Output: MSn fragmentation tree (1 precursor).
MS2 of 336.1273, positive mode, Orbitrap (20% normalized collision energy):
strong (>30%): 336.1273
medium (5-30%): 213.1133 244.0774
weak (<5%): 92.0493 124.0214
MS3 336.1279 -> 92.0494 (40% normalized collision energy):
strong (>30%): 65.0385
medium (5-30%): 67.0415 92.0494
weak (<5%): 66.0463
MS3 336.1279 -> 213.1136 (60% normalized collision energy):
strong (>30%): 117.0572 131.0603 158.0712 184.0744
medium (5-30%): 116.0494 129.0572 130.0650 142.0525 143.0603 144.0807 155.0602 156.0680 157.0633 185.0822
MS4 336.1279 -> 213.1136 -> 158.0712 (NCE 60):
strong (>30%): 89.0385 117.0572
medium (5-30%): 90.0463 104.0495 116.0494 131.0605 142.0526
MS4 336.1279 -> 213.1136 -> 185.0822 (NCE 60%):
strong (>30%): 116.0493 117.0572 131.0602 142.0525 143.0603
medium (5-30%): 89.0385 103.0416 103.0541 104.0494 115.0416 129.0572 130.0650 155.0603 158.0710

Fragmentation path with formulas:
C18H18N5S+ -(C12H12N4S)-> C6H6N+
C18H18N5S+ -(C6H5NS)-> C12H13N4+ -(C3H5N)-> C9H8N3+
C18H18N5S+ -(C6H5NS)-> C12H13N4+ -(C2H4)-> C10H9N4+
ADDUCT	[M+H]+
FORMULA	C18H17N5S
SMILES	CCn1c(SCc2cccnc2)nnc1-c1c[nH]c2ccccc12
